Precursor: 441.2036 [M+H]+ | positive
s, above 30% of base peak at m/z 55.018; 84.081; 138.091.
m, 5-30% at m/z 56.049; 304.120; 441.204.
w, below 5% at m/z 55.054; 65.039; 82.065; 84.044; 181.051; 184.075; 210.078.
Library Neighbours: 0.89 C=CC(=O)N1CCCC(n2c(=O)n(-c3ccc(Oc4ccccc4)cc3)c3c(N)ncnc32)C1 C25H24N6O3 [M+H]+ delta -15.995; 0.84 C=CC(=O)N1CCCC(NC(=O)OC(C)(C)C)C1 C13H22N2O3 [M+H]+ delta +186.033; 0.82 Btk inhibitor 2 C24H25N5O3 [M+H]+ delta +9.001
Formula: C25H24N6O2
Fragments: 304.120 C17H14N5O+, 138.091 C8H12NO+, 84.081 C5H10N+, 56.049 C3H6N+, 55.018 C3H3O+
Diagnostic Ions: 84.081 = tetrahydropyridinium (piperidine type)
Class: Benzenoids > Benzene and substituted derivatives > Diphenylethers
Name: Ibrutinib
Smiles: C=CC(=O)N1CCCC(n2nc(-c3ccc(Oc4ccccc4)cc3)c3c(N)ncnc32)C1
Instrument: Orbitrap ID-X, MSn scans merged into one pseudo-MS2
Collision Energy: stepped or merged NCE 20/40/45/60
